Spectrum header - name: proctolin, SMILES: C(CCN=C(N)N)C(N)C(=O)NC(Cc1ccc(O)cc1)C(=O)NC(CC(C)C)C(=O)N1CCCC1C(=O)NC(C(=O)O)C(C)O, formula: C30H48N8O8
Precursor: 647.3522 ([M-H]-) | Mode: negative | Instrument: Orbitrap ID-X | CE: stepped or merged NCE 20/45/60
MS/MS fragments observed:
119.049, 35
127.087, 21
130.098, 27
171.077, 100
172.119, 23
187.119, 16
258.112, 31 C15H16NO3-
647.351, 19 C30H47N8O8-
